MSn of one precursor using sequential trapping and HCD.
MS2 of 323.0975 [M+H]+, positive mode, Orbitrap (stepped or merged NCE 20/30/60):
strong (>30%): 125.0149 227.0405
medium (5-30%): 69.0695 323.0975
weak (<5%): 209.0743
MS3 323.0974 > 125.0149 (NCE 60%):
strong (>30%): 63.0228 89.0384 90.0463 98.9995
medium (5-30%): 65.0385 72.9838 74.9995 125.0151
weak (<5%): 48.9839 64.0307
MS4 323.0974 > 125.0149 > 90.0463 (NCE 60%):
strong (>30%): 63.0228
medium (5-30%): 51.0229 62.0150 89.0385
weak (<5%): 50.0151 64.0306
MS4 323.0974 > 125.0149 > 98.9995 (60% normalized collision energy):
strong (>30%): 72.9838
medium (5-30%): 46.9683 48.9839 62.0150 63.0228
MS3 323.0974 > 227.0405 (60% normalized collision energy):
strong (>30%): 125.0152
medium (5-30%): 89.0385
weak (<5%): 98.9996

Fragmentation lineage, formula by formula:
C16H20ClN2OS+ -(C9H14N2OS)-> C7H6Cl+ -(Cl)-> C7H6+
C16H20ClN2OS+ -(C9H14N2OS)-> C7H6Cl+ -(C2H2)-> C5H4Cl+
C16H20ClN2OS+ -(C6H8O)-> C10H12ClN2S+
Question: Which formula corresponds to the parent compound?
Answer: C16H19ClN2OS
Question: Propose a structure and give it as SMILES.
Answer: O=C(C1CCCC1)N1CCN=C1SCc1ccc(Cl)cc1
